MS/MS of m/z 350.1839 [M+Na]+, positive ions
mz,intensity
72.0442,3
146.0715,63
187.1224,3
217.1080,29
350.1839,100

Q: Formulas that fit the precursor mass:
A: C19H25N3O2 (0.0 ppm), C11H27ClFN7O (-0.9 ppm), C16H29ClF3N (+1.9 ppm), C14H26ClN7 (+2.6 ppm), C13H31Cl2N5 (-3.0 ppm); 13 CHNOPSFCl formulas within 5 ppm
Q: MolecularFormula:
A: C19H25N3O2
Q: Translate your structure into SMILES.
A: COCc1c(C(=O)N2CC(C)CC(C)C2)cnn1-c1ccccc1
Q: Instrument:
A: Orbitrap ID-X
Q: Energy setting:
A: stepped or merged NCE 20/30/60
